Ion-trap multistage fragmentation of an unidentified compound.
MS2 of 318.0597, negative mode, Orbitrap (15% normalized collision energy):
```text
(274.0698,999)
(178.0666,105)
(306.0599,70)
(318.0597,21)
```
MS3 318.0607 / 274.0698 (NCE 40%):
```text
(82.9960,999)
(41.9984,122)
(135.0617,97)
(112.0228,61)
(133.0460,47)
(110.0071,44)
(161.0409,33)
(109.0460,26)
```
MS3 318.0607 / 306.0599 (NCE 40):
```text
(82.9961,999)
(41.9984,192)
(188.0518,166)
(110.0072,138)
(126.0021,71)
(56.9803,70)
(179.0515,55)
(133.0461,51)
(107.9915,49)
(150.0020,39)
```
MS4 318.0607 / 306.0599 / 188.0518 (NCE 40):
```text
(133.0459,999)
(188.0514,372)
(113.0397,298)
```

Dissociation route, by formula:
C16H13FNO3S-, minus CO2 gives C15H13FNOS-
C16H13FNO3S-, minus C gives C15H13FNO3S-
Q: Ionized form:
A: [M-H]-
Q: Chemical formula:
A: C16H14FNO3S
Q: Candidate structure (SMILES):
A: O=C(O)c1ccc(CNC(=O)C2CC2c2ccc(F)cc2)s1
